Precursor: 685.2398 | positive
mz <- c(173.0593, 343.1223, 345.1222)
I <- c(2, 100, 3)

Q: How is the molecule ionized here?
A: [2M+H]+
Q: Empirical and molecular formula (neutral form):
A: C17H18N4O2S
Q: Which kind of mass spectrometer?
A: Bruker timsTOF Pro 2
Q: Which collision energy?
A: 20 eV
Q: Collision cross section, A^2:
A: 256.6
